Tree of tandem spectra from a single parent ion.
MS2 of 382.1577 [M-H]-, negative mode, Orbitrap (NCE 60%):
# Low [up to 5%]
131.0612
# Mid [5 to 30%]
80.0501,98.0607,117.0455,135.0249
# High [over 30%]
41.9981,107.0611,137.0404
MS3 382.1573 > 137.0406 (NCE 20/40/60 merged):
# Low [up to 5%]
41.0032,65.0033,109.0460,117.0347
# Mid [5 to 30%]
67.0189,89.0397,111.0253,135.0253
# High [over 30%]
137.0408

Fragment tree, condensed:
C21H21FN3O3- -(C13H15N3O2)-> C8H6FO-
1. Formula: C21H22FN3O3
2. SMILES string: c1ccc(N2CCC(C(N)=O)CC2)c(NC(=O)C2Cc3cc(F)ccc3O2)c1
